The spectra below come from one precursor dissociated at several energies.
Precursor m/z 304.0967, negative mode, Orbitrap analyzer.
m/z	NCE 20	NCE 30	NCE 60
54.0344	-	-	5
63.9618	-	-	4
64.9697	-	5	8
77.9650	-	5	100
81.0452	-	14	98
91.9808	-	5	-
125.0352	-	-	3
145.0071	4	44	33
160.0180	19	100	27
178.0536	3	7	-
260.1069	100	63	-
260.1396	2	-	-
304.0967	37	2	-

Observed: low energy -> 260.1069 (C10H18N3O3S-) base peak; high energy -> 77.9650 (NO2S-) base peak.
- Name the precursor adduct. [M-H]-
- What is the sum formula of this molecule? C11H19N3O5S
- Predicted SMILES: C(C(=O)O)n1cc(S(=O)(=O)NCC(C)(O)C(C)C)cn1
